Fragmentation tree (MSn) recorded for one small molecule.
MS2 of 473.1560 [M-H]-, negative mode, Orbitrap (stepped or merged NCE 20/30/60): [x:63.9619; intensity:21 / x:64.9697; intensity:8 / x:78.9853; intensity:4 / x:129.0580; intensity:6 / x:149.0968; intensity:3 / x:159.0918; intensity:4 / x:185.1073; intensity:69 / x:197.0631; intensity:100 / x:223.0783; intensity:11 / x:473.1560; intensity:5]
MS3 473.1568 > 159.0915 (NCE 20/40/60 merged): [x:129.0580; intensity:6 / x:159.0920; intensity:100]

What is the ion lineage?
C24H29N2O4S2- -(C14H18O4S2)-> C10H11N2-
Formula: C24H30N2O4S2
Smiles: CC(C)(C)c1ccc(S(=O)(=O)C2CS(=O)(=O)CC2NCCc2c[nH]c3ccccc23)cc1
